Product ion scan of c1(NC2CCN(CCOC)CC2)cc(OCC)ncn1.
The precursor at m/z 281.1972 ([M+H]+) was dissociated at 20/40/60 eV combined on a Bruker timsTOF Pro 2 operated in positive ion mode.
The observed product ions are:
281.1979 : 1.000; 142.1230 : 0.701; 206.1295 : 0.276; 178.0981 : 0.228; 88.0761 : 0.157; 150.0663 : 0.130; 110.0966 : 0.066; 84.0813 : 0.055; 151.0870 : 0.037; 140.0825 : 0.030; 114.0917 : 0.022; 82.0653 : 0.021; 98.0965 : 0.021
CCS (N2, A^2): 166.3
